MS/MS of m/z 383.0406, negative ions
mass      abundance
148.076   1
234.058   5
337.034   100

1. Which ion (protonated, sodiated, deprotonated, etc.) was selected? [M+HCOO]-
2. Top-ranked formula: C16H10ClF3N2O
3. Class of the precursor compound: Quinolines and derivatives / Aminoquinolines and derivatives
4. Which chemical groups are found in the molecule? aniline nitrogen, benzene ring, pyridine, trifluoromethyl, aryl chloride
5. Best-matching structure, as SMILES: FC(F)(F)Oc1ccc(Nc2ccc3cccc(Cl)c3n2)cc1
6. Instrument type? Orbitrap ID-X
7. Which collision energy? NCE 15
